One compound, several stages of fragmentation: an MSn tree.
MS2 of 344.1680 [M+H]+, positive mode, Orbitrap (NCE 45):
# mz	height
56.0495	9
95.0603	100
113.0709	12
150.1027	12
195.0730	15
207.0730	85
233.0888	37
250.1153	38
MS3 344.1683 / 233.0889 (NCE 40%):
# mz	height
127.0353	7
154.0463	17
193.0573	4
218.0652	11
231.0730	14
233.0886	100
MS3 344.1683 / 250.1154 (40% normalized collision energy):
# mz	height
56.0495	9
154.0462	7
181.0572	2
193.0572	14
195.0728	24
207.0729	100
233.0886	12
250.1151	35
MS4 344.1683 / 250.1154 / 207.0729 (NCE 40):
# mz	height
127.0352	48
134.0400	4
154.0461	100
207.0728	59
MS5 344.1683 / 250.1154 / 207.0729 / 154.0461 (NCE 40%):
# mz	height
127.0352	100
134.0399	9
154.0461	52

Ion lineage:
C18H20F2N5+, minus C5H9N3 gives C13H11F2N2+
C18H20F2N5+, minus C5H6N2 gives C13H14F2N3+, minus C2H5N gives C11H9F2N2+, minus C3H3N gives C8H6F2N+
Formula:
C18H19F2N5
Annotated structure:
Cc1cn[nH]c1CNC1CCc2nc(-c3ccc(F)cc3F)cn2C1
